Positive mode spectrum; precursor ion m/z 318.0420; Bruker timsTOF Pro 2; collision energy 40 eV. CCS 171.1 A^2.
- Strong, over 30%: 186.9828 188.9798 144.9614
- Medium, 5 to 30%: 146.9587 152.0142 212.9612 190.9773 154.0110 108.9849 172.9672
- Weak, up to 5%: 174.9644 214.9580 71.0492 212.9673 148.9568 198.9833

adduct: [M+H]+
formula: C12H13Cl2N3O3
groups: alcohol; methoxy; benzene ring; aryl chloride
smiles: COCC(O)CNc1nc(-c2cc(Cl)cc(Cl)c2)no1
